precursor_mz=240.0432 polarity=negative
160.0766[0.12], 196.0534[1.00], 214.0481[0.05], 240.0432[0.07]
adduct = [M-H]-
formula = C11H12ClNO3
precursor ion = C11H11ClNO3-
fragments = 196.0534 C10H11ClNO-; 160.0766 C10H10NO-
smiles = CC(C)C(=O)Nc1ccc(Cl)c(C(=O)O)c1
instrument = Orbitrap ID-X
collision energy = 20% (normalized)
